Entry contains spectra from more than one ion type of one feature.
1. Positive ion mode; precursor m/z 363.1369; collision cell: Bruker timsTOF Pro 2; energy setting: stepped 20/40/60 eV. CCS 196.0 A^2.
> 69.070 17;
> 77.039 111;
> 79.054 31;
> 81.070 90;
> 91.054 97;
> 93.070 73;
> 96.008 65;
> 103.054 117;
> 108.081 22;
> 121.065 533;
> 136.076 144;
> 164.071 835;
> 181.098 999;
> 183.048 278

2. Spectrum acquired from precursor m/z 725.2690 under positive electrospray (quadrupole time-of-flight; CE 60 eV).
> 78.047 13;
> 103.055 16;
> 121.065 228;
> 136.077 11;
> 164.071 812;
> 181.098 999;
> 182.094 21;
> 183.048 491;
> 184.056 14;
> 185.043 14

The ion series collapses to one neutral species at 362.1296 from 363.1369 as [M+H]+; 362.1309 from 725.2690 as [2M+H]+.
Question: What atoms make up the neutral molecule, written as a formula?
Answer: C18H22N2O4S
Question: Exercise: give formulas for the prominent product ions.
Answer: from the [M+H]+ precursor, 183.048 C9H11O2S+, 181.098 C9H13N2O2+, 164.071 C9H10NO2+, 136.076 C8H10NO+, 121.065 C8H9O+
Question: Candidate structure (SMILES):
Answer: c1(C(C)NC(=O)c2coc(C3CCCC3)n2)ccc(S(C)(=O)=O)cc1
Question: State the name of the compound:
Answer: 2-cyclopentyl-N-[1-(4-methanesulfonylphenyl)ethyl]-1,3-oxazole-4-carboxamide
